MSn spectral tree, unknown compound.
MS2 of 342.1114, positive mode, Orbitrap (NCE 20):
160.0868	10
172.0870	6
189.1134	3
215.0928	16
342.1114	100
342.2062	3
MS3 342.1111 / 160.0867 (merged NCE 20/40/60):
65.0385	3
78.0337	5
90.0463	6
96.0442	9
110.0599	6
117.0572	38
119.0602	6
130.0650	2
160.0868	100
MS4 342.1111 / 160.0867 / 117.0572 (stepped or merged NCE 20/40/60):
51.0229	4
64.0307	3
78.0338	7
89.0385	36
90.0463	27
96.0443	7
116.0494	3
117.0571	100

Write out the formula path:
C17H17ClN5O+, minus C8H7ClN2O gives C9H10N3+, minus CH3N2 gives C8H7N+
adduct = [M+H]+
formula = C17H16ClN5O
smiles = c1(NC(=O)NCc2cc(-c3ccccn3)nn2C)ccccc1Cl
